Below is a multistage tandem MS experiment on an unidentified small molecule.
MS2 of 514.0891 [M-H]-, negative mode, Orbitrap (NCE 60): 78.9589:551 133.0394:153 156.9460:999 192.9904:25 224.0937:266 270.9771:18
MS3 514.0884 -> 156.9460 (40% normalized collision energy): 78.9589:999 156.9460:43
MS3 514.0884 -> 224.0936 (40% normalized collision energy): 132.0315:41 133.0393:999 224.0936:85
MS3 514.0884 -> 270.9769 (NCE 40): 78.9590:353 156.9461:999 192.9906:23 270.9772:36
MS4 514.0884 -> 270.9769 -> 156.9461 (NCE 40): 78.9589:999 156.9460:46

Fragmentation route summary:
C18H22N5O9P2- -(C17H19N5O4)-> CH3O5P2-
C18H22N5O9P2- -(C6H12O9P2)-> C12H10N5-
Formula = C18H23N5O9P2
Smiles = O=P(O)(O)CP(=O)(O)OCC1OC(n2cnc3c(NCc4ccccc4)ncnc32)C(O)C1O
